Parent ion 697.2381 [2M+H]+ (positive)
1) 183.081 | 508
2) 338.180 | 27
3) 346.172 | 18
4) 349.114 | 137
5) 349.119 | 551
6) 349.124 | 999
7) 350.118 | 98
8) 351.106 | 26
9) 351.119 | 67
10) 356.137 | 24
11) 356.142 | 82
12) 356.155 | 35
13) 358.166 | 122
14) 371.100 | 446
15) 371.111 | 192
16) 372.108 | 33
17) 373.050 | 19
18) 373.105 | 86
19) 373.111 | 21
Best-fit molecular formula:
C17H20N2O4S
What's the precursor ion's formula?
C34H41N4O8S2+
Annotated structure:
CN(CC(=O)NCc1ccccc1Oc1ccccc1)S(C)(=O)=O
Instrument:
Bruker timsTOF Pro 2
Collision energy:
20 eV
